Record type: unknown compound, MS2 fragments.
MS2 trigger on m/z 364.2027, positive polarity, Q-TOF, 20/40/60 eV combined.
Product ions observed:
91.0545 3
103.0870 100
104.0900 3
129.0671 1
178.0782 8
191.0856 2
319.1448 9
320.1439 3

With [M+H]+ as the ion type, we get M = 364.2027 - 1.0073 = 363.1954.
Candidates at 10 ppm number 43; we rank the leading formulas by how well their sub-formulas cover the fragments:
C22H25N3O2 +2.1 ppm, 96%
C19H26FN3O3 -1.1 ppm, 94%
C15H22FN9O +6.3 ppm, 93%
C10H28F2N7O3P -1.4 ppm, 91%
The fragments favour C22H25N3O2 (+2.1 ppm; RDBE 12).
Here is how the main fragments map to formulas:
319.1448 C20H19N2O2+, loss of dimethylamine or ethylamine (C2H7N)
178.0782 C14H10+, loss of C8H16N3O2
103.0870 C4H11N2O+, loss of C18H15NO
Fragment-to-structure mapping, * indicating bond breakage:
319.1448 *C(=O)CNC(=O)NCC1CC2c3ccccc3C1c1ccccc12
178.0782 *C1c2ccccc2C(*)c2ccccc21
103.0870 *NCC(=O)NCC
With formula C22H25N3O2, the structure that explains the spectrum is O=C(CNC(=O)NCC1CC2c3ccccc3C1c1ccccc12)NCC.
